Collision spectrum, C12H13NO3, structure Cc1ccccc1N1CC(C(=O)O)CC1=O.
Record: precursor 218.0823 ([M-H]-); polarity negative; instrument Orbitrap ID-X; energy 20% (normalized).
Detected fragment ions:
174.092 999
99.008 979
218.082 674
188.071 152
67.019 59
106.066 42
